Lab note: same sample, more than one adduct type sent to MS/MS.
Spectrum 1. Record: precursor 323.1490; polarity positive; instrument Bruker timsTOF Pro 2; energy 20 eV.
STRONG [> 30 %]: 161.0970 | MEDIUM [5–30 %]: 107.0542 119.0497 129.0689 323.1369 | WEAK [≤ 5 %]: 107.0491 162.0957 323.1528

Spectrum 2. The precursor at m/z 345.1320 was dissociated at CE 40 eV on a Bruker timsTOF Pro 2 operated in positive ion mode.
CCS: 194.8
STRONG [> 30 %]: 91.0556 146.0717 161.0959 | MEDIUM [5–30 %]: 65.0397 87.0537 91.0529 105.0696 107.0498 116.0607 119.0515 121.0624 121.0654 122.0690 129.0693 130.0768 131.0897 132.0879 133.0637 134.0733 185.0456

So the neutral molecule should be 322.1417 from 323.1490 as [M+H]+; 322.1428 from 345.1320 as [M+Na]+.
Formula	C18H18N4O2
Fragments	from the [M+H]+ precursor, 129.0689 C10H9+, 119.0497 C8H7O+, 107.0491 C7H7O+
Smiles	COc1ccc(C(NC(=O)c2cn3cccnc3n2)C2CC2)cc1
